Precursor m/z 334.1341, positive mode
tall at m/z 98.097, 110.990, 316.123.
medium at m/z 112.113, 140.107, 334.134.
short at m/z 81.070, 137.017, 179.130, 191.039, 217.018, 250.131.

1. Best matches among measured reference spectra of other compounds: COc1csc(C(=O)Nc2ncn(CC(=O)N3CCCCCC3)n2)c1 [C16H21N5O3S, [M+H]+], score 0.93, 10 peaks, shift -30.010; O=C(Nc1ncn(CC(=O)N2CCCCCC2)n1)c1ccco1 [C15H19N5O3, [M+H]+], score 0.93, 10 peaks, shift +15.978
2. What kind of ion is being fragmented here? [M+H]+
3. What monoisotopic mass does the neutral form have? 333.1259
4. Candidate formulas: C15H19N5O2S (+2.6 ppm), C14H21ClF5N (-4.3 ppm), C12H25F2NO3S2 (+7.3 ppm); 59 CHNOPSFCl formulas within 10 ppm
5. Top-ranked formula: C15H19N5O2S
6. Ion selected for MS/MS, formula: C15H20N5O2S+
7. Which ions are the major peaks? 316.123 C15H18N5OS+, 250.131 C11H16N5O2+, 217.018 C9H5N4OS+, 140.107 C8H14NO+, 112.113 C7H14N+, 110.990 C5H3OS+, 98.097 C6H12N+
8. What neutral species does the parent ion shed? H2O (water) to 316.123
9. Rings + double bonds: 9
10. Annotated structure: O=C(Nc1ncn(CC(=O)N2CCCCCC2)n1)c1cccs1
11. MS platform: Bruker timsTOF Pro 2
12. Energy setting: 40 eV
13. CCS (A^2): 182.0
